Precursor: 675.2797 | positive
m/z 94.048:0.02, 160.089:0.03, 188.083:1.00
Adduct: [2M+H]+
Neutral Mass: 337.1350
Formula: C15H17F2N5O2
Smiles: CC1(c2nnc(-c3ccccn3)o2)CN(CC(=O)NCC(F)F)C1
Instrument: Bruker timsTOF Pro 2
Collision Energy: 60 eV
Ccs: 250.6
